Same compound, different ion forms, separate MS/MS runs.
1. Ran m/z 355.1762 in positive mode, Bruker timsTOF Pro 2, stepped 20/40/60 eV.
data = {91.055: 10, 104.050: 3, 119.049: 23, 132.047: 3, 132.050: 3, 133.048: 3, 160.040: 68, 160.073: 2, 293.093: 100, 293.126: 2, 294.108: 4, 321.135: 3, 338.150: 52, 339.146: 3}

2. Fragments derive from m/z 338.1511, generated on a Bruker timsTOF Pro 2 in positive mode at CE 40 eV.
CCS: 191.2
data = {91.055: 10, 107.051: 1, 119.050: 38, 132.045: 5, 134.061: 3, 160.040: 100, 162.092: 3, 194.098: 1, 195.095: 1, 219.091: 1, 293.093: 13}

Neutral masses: 337.1424 from 355.1762 as [M+NH4]+, 337.1438 from 338.1511 as [M+H]+.
What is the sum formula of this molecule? C19H19N3O3
Annotate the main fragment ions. from the [M+H]+ precursor, 293.093 C17H13N2O3+; 160.040 C9H6NO2+; 132.045 C8H6NO+; 119.050 C8H7O+; 91.055 C7H7+
Structure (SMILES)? c1(C(=O)NCc2cccc(C(=O)NCC)c2)ccc2c(c1)CC(=O)N2
Any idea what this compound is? N-{[3-(ethylcarbamoyl)phenyl]methyl}-2-oxo-2,3-dihydro-1H-indole-5-carboxamide
